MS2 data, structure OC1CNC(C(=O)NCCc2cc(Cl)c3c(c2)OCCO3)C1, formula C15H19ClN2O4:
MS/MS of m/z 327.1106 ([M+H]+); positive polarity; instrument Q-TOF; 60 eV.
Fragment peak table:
Tall at m/z 68.0503 [C4H6N+] / 86.0607 [C4H8NO+] / 162.0680.
Medium at m/z 89.0387 [C7H5+] / 106.0419 / 125.0150 / 140.0412 [C8H9Cl+] / 141.0104 [C7H6ClO+] / 155.0646 [C9H12Cl+] / 197.0373.
Short at m/z 78.0476 / 105.0713 [C8H9+] / 133.0293 [C8H5O2+] / 147.0441 / 153.0108 [C8H6ClO+] / 154.0202 [C8H7ClO+].
